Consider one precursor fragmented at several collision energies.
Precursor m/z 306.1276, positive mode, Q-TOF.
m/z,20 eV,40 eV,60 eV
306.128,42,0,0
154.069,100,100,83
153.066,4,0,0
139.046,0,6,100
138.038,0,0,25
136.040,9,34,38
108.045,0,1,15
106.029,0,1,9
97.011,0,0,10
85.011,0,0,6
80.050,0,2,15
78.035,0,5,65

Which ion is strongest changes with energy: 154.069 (C8H12NS+) at the low end, 139.046 (C7H9NS+) at the high end.
{"adduct": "[M+H]+", "formula": "C15H19N3O2S", "smiles": "CCc1nc(CCNC(=O)c2cccnc2OC)sc1C", "name": "N-[2-(4-ethyl-5-methyl-1,3-thiazol-2-yl)ethyl]-2-methoxypyridine-3-carboxamide"}
